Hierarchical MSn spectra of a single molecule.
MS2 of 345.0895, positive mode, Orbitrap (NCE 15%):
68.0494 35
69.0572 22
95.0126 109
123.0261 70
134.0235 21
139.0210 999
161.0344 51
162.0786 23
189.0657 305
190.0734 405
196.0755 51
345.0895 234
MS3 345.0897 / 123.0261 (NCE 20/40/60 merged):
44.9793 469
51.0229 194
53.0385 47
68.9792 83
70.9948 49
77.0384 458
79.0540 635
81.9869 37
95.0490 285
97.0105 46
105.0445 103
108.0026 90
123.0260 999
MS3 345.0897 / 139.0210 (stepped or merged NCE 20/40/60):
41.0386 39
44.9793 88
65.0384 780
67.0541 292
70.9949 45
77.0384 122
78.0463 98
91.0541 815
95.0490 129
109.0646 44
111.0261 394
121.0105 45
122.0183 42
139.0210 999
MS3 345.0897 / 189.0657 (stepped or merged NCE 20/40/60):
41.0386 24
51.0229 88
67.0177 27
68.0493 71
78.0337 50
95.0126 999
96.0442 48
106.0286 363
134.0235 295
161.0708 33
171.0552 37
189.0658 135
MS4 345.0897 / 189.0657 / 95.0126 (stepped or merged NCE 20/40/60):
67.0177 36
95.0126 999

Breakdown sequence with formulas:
C17H17N2O4S+, minus C10H10N2O3 gives C7H7OS+
C17H17N2O4S+, minus C7H8O2S gives C10H9N2O2+
Q: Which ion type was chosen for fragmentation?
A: [M+H]+
Q: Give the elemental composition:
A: C17H16N2O4S
Q: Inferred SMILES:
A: S(=O)(=O)(c1ccc(C)cc1)c1nc(-c2ccco2)oc1NC1CC1
